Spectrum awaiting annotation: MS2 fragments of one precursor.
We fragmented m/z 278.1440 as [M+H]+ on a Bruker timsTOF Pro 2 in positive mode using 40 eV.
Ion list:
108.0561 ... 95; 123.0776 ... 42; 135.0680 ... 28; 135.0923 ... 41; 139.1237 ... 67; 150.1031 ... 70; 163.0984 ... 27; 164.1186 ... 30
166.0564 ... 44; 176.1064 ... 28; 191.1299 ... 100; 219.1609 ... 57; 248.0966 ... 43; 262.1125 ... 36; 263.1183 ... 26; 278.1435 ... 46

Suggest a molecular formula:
C13H19N5S
Compute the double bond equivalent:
7
Groups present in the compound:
pyrimidine
Annotated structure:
CCc1nnc(Sc2cc(C)nc(C(C)(C)C)n2)[nH]1
